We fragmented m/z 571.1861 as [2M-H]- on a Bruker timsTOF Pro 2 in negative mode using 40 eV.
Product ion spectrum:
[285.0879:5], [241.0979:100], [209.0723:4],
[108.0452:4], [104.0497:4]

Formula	C15H14N2O4
Fragments	285.0879 C15H13N2O4-; 241.0979 C14H13N2O2-; 209.0723 C13H9N2O-; 108.0452 C6H6NO-; 104.0497 C7H6N-
Smiles	COc1ccc(C(=O)NC(C(=O)O)c2ccccc2)cn1
Name	2-[(6-methoxypyridin-3-yl)formamido]-2-phenylacetic acid
